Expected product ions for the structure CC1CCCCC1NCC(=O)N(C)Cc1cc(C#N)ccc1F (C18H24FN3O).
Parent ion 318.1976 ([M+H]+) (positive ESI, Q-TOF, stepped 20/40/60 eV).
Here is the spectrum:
97.1015;18 <C7H13+>, 107.0295;4 <C7H4F+>, 126.1282;19 <C8H16N+>, 134.0406;67 <C8H5FN+>, 165.0829;54 <C9H10FN2+>, 222.1043;100 <C11H13FN3O+>, 318.1981;50 <C18H25FN3O+>
